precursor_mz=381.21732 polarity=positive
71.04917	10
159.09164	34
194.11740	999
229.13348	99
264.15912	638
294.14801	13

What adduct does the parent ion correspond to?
[M+H]+
Candidate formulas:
C23H28N2O3 (+0.1 ppm), C16H34ClN4O2P (-2.0 ppm), C18H29ClN6O (+2.4 ppm), C17H34Cl2N4O (-2.4 ppm), C17H29N6O2P (+2.8 ppm); 26 CHNOPSFCl formulas within 5 ppm
Elemental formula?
C23H28N2O3
Top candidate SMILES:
CCOc1ccc(C(CNC(=O)C(C)C)c2c[nH]c3ccccc23)cc1OC
Which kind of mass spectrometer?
Orbitrap ID-X
CE:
NCE 20
